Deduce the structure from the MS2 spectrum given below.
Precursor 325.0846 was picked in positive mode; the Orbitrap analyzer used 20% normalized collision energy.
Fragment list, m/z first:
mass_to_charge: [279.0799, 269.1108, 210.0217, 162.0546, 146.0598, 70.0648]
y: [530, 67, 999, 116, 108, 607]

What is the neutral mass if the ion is [M+H]+? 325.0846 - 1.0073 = 324.0773 Da.
Elemental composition C14H16N2O5S (-2.1 ppm, RDBE 8), picked from 45 formulas within 5 ppm.
Fragment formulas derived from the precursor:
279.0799 C13H15N2O3S+, loss of formic acid (or H2O + CO) (CH2O2)
210.0217 C9H8NO3S+, loss of C5H9NO2
146.0598 C9H8NO+, loss of C5H9NO4S
70.0648 C4H8N+, loss of C10H9NO5S; pyrrolinium (proline/pyrrolidine immonium)
Annotated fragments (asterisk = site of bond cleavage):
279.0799 *C1CCCN1S(=O)(=O)c1ccc2c(c1)CC(=O)N2C
210.0217 *S(=O)(=O)c1ccc2c(c1)CC(=O)N2C
146.0598 *c1ccc2c(c1)CC(=O)N2C
70.0648 *C1CCCN1*
The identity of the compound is CN1C(=O)Cc2cc(S(=O)(=O)N3CCCC3C(=O)O)ccc21, formula C14H16N2O5S.
